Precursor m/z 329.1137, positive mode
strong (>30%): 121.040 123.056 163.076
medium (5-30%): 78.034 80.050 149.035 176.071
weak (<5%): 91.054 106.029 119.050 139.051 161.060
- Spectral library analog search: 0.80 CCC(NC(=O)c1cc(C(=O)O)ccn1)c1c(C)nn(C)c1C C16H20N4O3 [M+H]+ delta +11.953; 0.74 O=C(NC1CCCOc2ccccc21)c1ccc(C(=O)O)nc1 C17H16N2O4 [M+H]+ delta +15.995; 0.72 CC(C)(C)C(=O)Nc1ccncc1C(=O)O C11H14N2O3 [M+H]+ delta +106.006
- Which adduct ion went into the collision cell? [M+H]+
- Neutral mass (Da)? 328.1059
- Formulas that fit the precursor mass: C17H22ClFOS (+0.1 ppm), C12H19F3N2O3S (-1.3 ppm), C17H16N2O5 (+1.5 ppm), C16H17N4O2P (-7.6 ppm), C10H21FN4O3S2 (+7.7 ppm); 67 CHNOPSFCl formulas within 10 ppm
- What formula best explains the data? C17H16N2O5
- Major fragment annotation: 163.076 C10H11O2+, 149.035 C7H5N2O2+, 123.056 C6H7N2O+, 121.040 C6H5N2O+, 78.034 C5H4N+
- Present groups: carboxylic acid, amide, benzene ring, pyridine
- Give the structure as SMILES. CC(NC(=O)c1ccc(C(=O)O)nc1)c1ccc2c(c1)OCCO2
- MS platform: Bruker timsTOF Pro 2
- Which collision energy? 40 eV
- Collision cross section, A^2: 185.7
